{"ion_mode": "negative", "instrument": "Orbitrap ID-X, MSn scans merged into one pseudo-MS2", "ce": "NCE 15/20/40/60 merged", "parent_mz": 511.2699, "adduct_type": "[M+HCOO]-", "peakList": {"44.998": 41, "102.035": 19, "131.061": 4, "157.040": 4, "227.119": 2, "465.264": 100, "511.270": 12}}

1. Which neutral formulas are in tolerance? C22H41ClF2N4S (+1.8 ppm), C30H39FOS (+2.4 ppm), C13H37F2N10O4P (+2.6 ppm), C30H34N4O (-3.4 ppm), C17H33F3N10O2 (-4.9 ppm); 51 CHNOPSFCl formulas within 5 ppm
2. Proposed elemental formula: C30H34N4O
3. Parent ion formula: C31H35N4O3-
4. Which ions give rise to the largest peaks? 465.264 C30H33N4O-, 157.040 C9H5N2O-, 131.061 C8H7N2-, 102.035 C7H4N-
5. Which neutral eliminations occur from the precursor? CH2O2 (formic acid from the adduct) to 465.264
6. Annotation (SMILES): N#Cc1ccc(CNC(=O)CCCCCN2CCN(c3ccccc3-c3ccccc3)CC2)cc1
